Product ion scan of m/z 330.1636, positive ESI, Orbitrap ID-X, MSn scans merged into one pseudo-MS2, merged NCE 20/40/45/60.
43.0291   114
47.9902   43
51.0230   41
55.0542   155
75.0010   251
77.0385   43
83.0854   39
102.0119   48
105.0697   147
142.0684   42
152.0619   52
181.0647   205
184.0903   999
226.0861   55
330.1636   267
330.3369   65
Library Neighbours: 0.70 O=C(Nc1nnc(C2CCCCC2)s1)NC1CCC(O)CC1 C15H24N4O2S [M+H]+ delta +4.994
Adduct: [M+H]+
Formula: C18H23N3OS
Precursor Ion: C18H24N3OS+
Smiles: CC(CC(=O)Nc1nnc(C2CCCCC2)s1)c1ccccc1
Name: N-(5-cyclohexyl-1,3,4-thiadiazol-2-yl)-3-phenylbutanamide
